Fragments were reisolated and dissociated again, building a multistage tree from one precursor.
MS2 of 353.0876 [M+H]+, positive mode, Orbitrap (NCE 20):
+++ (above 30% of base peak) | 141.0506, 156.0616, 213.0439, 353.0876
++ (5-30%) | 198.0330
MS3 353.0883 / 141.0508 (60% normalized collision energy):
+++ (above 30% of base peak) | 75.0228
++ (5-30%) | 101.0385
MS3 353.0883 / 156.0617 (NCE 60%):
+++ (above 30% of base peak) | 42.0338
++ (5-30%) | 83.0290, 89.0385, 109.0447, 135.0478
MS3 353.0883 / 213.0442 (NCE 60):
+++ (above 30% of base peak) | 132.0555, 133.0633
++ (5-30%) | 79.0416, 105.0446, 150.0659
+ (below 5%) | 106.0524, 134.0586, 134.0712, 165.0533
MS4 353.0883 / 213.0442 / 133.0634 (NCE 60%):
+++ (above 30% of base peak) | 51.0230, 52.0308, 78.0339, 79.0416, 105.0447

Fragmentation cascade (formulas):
C15H15F2N4O2S+, minus C7H8N4O2S gives C8H7F2+
C15H15F2N4O2S+, minus C7H7N3O2S gives C8H8F2N+
C15H15F2N4O2S+, minus C8H6F2 gives C7H9N4O2S+, minus H2NO2S gives C7H7N3+
1. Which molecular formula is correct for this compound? C15H14F2N4O2S
2. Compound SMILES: CC(NS(=O)(=O)c1cnc2c(cnn2C)c1)c1c(F)cccc1F
